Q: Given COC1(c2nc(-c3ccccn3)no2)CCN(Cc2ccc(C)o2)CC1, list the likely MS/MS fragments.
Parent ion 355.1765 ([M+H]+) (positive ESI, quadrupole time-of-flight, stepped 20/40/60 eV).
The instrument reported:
95.0501 100
261.1357 28
229.1093 9
114.0921 3
355.1774 3
